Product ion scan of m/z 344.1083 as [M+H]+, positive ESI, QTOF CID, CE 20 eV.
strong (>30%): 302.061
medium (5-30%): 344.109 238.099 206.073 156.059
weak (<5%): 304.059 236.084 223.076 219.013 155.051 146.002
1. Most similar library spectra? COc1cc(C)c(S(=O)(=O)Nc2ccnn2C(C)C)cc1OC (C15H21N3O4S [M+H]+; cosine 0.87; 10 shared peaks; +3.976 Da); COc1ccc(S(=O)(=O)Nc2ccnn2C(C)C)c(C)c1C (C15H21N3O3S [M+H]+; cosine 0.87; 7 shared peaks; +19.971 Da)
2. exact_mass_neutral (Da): 343.1002
3. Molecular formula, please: C14H18FN3O4S
4. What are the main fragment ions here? 302.061 C11H13FN3O4S+, 219.013 C8H8FO4S+
5. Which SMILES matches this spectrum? COc1cc(F)c(S(=O)(=O)Nc2ccnn2C(C)C)cc1OC
6. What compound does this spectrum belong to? 2-fluoro-4,5-dimethoxy-N-[1-(propan-2-yl)-1H-pyrazol-5-yl]benzene-1-sulfonamide
